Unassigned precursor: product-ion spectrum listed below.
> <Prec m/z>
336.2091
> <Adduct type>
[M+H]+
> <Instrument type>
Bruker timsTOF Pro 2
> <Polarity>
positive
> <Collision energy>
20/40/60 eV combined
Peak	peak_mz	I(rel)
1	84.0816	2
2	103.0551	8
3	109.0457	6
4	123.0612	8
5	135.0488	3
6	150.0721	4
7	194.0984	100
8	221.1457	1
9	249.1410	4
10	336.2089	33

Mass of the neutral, [M+H]+ basis: 336.2091 - 1.0073 = 335.2018 Da
21 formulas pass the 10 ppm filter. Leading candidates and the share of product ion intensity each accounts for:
C18H26FN3O2 +2.7 ppm, 100%
C13H27ClFN7 +5.3 ppm, 78%
C21H25N3O +6.1 ppm, 84%
C13H29N5O3S +8.1 ppm, 84%
C23H26FN -9.3 ppm, 96%
Peak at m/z 249.1410: consistent with C14H18FN2O+ from C18H26FN3O2, impossible for C23H26FN.
The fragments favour C18H26FN3O2 (+2.7 ppm; RDBE 7).
Fragment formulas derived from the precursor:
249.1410 C14H18FN2O+, loss of morpholine (C4H9NO)
194.0984 C11H13FNO+, loss of C7H14N2O
150.0721 C9H9FN+, loss of C9H18N2O2
135.0488 C8H6FN+, loss of C10H21N2O2
109.0457 C7H6F+, loss of C11H21N3O2; fluorobenzyl
Rough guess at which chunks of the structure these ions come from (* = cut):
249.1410 *C(C(=O)N1CCCC(NC)C1)c1cccc(F)c1
194.0984 *C(c1cccc(F)c1)N1CCOCC1
109.0457 *C(*)c1cccc(F)c1
Best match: 2-(3-fluorophenyl)-1-[3-(methylamino)piperidin-1-yl]-2-(morpholin-4-yl)ethan-1-one (C18H26FN3O2), SMILES CNC1CCCN(C(=O)C(c2cccc(F)c2)N2CCOCC2)C1
